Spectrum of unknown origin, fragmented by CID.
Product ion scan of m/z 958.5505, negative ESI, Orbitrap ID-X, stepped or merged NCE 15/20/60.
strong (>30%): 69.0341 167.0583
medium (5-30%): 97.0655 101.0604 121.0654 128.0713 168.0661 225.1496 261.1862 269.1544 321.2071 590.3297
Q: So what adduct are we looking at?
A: [M+HCOO]-
Q: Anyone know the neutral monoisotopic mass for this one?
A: 913.5551
Q: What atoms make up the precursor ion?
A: C52H80NO15-
Q: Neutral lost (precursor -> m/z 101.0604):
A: C47H71NO13
Q: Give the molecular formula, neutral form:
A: C51H79NO13
Q: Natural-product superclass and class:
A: Polyketides > Macrolides > Ascomycins and Rapamycins
Q: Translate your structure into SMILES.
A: COC1CC2CCC(C)C(O)(O2)C(=O)C(=O)N2CCCCC2C(=O)OC(C(C)CC2CCC(O)C(OC)C2)CC(=O)C(C)C=C(C)C(O)C(OC)C(=O)C(C)CC(C)C=CC=CC=C1C
Q: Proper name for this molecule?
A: Rapamycin
Q: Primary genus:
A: Streptomyces
